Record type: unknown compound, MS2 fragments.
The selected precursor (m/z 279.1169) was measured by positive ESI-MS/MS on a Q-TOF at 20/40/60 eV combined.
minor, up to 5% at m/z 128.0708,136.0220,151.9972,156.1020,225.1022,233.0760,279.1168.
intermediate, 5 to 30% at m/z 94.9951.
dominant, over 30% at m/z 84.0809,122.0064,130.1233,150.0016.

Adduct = [M+H]+
Formula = C14H18N2O2S
Smiles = CCOC1CCN(C(=O)c2cc3sccc3[nH]2)CC1
Name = 4-ethoxy-1-{4H-thieno[3,2-b]pyrrole-5-carbonyl}piperidine
